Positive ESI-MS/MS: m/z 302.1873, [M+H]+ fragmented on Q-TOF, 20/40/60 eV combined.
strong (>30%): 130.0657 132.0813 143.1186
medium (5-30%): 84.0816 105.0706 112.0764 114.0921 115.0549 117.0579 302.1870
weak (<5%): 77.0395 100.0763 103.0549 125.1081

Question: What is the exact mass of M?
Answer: 301.1790
Question: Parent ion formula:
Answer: C17H24N3O2+
Question: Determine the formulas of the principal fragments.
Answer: 143.1186 C7H15N2O+; 132.0813 C9H10N+; 130.0657 C9H8N+; 117.0579 C8H7N+; 115.0549 C9H7+; 114.0921 C6H12NO+; 112.0764 C6H10NO+; 84.0816 C5H10N+
Question: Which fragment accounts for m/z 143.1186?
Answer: C7H15N2O+
Question: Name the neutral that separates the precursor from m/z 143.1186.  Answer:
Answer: C10H9NO
Question: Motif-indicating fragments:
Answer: 84.0816 = tetrahydropyridinium (piperidine type)
Question: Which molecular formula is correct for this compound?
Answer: C17H23N3O2
Question: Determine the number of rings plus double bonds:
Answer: 8
Question: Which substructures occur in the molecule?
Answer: amide, secondary amine, benzene ring, piperidine
Question: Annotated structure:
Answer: CNC(=O)C1CCCN(C(=O)C2Cc3ccccc3CN2)C1
